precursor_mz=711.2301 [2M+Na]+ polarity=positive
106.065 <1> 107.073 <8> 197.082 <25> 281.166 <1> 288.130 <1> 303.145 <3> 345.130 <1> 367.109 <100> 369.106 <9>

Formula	C18H20N2O3S
Rdbe	10
Smiles	c1(S(=O)(=O)Nc2ccc(C)cc2)ccc2c(c1)N(C(C)=O)CCC2
Instrument	Bruker timsTOF Pro 2
Collision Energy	60 eV
Ccs	260.8
